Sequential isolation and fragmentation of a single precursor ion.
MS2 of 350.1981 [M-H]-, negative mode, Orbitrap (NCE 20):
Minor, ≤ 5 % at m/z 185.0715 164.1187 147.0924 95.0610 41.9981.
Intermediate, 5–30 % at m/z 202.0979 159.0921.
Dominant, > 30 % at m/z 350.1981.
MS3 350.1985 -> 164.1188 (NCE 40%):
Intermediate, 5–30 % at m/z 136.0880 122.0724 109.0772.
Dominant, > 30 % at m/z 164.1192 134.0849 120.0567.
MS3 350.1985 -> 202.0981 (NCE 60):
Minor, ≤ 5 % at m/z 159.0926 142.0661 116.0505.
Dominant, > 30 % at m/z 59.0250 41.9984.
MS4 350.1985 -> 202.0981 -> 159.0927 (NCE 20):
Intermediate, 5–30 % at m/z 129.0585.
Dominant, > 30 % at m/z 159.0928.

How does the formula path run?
C20H24N5O- -(C11H10N2O)-> C9H14N3-
C20H24N5O- -(C9H12N2)-> C11H12N3O- -(CHNO)-> C10H11N2-
Which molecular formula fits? C20H25N5O
What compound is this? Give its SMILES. Cc1n[nH]c(C)c1C1CCCN1C(=O)NCCc1c[nH]c2ccccc12
Compound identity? 2-(3,5-dimethyl-1H-pyrazol-4-yl)-N-[2-(1H-indol-3-yl)ethyl]pyrrolidine-1-carboxamide
